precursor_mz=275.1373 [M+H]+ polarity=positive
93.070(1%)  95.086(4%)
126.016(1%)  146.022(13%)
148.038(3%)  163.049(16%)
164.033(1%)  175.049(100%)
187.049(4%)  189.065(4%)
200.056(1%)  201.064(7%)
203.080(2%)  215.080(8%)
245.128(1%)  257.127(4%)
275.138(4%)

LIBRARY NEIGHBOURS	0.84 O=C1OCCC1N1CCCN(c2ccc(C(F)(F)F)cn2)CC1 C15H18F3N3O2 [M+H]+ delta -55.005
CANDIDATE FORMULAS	C13H17F3N2O (+2.6 ppm), C10H18N4O5 (+8.4 ppm), C8H18N8OS (-8.8 ppm); 20 CHNOPSFCl formulas within 10 ppm
FORMULA	C13H17F3N2O
NAME	{6-methyl-1-[5-(trifluoromethyl)pyridin-2-yl]piperidin-3-yl}methanol
SMILES	CC1CCC(CO)CN1c1ccc(C(F)(F)F)cn1
INSTRUMENT	Bruker timsTOF Pro 2
COLLISION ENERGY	40 eV
CCS	159.2
